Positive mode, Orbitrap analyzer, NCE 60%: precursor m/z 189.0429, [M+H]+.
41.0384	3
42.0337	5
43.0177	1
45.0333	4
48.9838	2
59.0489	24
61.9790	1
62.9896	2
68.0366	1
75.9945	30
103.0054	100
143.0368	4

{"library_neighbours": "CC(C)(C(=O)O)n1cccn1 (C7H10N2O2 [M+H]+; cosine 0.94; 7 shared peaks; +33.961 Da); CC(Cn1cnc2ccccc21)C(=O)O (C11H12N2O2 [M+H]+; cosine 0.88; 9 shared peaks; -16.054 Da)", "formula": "C7H9ClN2O2", "neutral_losses": "CH2O2 (formic acid (or H2O + CO)) to 143.0368", "smiles": "CC(C)(C(=O)O)n1cc(Cl)cn1"}
